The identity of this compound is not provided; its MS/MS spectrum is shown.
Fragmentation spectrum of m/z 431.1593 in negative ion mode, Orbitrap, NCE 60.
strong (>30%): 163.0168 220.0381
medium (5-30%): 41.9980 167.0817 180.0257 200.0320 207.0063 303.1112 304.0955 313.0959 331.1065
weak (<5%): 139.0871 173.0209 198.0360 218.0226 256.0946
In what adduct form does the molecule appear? [M-H]-
What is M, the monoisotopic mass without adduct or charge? 432.1672
Precursor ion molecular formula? C20H23F4N2O4-
Write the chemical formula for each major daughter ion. 41.9980 CNO-
What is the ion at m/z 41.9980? CNO-
m/z 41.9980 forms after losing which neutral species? C19H23F4NO3
Which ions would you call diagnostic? 41.9980 = cyanate
What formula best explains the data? C20H24F4N2O4
Unsaturation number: 8
Which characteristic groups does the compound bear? amide; ketone; carbamate; benzene ring; piperidine; trifluoromethyl; aryl fluoride
SMILES: CC(C)(C)OC(=O)N1CCC(C(=O)NCC(=O)c2ccc(F)c(C(F)(F)F)c2)CC1
